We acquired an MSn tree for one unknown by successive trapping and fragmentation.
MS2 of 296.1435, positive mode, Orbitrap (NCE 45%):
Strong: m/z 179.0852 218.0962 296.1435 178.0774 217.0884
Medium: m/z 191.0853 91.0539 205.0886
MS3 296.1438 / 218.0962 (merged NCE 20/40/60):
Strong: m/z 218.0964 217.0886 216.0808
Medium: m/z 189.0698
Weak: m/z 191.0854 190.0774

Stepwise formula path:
C22H18N+, minus C6H6 gives C16H12N+
1. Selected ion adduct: [M+H-H2O]+
2. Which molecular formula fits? C22H19NO
3. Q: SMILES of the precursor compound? c1[nH]c2ccccc2c1CC(O)(c1ccccc1)c1ccccc1
4. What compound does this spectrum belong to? 2-(1H-indol-3-yl)-1,1-diphenylethanol
